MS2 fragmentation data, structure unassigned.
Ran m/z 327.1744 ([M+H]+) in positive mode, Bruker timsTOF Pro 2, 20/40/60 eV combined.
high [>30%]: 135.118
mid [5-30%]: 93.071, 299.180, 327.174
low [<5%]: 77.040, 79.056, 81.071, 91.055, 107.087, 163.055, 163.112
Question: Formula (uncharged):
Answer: C16H26N2O3S
Question: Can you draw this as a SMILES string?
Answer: CS(=O)(=O)N1CCN(C(=O)C23CC4CC(CC(C4)C2)C3)CC1
Question: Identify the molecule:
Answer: 1-(adamantane-1-carbonyl)-4-methanesulfonylpiperazine
